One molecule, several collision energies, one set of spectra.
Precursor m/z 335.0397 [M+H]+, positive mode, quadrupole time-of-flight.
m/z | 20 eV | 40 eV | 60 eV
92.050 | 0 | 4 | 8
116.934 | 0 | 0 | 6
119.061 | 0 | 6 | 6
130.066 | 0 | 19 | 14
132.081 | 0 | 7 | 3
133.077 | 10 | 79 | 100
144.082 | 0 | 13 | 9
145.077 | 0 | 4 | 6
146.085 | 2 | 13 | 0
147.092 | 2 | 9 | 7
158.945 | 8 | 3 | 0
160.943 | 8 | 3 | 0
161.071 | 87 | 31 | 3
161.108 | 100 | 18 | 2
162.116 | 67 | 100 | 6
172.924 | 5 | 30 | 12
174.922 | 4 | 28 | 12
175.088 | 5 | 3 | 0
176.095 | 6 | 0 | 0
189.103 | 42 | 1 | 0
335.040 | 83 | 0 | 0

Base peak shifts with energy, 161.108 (C10H13N2+) first, then 133.077 (C8H9N2+) at the top of the ramp.
fragments	189.103 C11H13N2O+; 172.924 C5H2BrO2+; 162.116 C10H14N2+; 161.108 C10H13N2+; 161.071 C9H9N2O+; 146.085 C9H10N2+; 144.082 C10H10N+; 133.077 C8H9N2+
formula	C15H15BrN2O2
smiles	CN1CCCN(C(=O)c2occc2Br)c2ccccc21
